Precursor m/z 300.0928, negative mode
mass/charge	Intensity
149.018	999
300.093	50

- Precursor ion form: [M-H]-
- From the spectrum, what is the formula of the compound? C14H15N5OS
- Proposed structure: O=C(NCCCn1ccnc1)Nc1nc2ccccc2s1
- Record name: 1-(1,3-benzothiazol-2-yl)-3-[3-(1H-imidazol-1-yl)propyl]urea
- Instrument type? Bruker timsTOF Pro 2
- Collision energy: stepped 20/40/60 eV
- CCS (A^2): 173.9
